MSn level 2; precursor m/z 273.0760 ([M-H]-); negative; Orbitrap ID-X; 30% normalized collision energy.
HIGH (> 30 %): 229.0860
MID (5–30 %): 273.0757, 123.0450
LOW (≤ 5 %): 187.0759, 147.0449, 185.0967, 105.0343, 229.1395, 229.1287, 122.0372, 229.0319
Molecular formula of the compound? C15H14O5
For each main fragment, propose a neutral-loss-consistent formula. 229.0860 C14H13O3-, 187.0759 C12H11O2-, 123.0450 C7H7O2-
What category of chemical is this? Benzenoids > Benzene and substituted derivatives > Diphenylethers
Classification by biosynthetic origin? Shikimates and Phenylpropanoids > Phenolic acids (C6-C1) > Simple phenolic acids
What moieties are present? carboxylic acid, phenol, benzene ring
Putative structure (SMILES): Cc1cc(O)cc(Oc2cc(C)c(C(=O)O)c(O)c2)c1
What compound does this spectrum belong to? 10-deoxygerfelin
